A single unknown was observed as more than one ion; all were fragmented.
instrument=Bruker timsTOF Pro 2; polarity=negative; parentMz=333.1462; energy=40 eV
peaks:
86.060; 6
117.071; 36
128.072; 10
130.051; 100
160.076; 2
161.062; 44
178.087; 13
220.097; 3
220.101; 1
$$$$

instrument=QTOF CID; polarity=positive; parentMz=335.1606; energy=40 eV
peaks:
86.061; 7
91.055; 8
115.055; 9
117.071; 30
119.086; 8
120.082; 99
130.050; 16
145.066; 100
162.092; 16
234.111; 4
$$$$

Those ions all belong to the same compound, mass 334.1535 from 333.1462 as [M-H]-; 334.1533 from 335.1606 as [M+H]+.
Question: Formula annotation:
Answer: C17H22N2O5
Question: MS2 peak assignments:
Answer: from the [M-H]- precursor, 130.051 C5H8NO3-; 128.072 C6H10NO2-; 117.071 C9H9-; 86.060 C4H8NO-
Question: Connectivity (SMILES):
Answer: CC(=O)NC(CC(=O)N1CCOCC1C(=O)O)c1ccc(C)cc1
